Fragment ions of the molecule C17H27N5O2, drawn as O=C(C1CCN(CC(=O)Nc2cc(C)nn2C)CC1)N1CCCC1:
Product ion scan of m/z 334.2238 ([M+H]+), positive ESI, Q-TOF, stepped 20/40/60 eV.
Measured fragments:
strong (>30%): 96.081 [C6H10N+] 195.150 [C11H19N2O+] 263.151 [C13H19N4O2+] 334.225 [C17H28N5O2+]
medium (5-30%): 84.081 [C5H10N+] 98.060 [C5H8NO+] 126.092 [C7H12NO+] 152.107 [C9H14NO+] 166.123 [C10H16NO+]
weak (<5%): 94.066 [C6H8N+] 235.155 [C12H19N4O+]
Collision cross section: 188.4
